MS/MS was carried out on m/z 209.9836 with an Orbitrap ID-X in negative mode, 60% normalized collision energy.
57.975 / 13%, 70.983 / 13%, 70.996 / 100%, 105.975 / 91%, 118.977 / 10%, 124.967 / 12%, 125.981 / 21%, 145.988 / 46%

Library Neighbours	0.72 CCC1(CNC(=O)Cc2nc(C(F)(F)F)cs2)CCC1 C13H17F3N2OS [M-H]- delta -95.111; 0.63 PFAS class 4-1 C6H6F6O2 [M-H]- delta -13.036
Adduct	[M-H]-
Candidate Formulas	C9H3F2NOS (+2.5 ppm), C6H4F3NO2S (-2.9 ppm), C5H7Cl2N3O2 (-3.1 ppm), C8H2FNO5 (-3.9 ppm)
Formula	C6H4F3NO2S
Fragments	145.988 C5H2F2NS-, 125.981 C5HFNS-, 105.975 C5NS-
Smiles	O=C(O)Cc1nc(C(F)(F)F)cs1
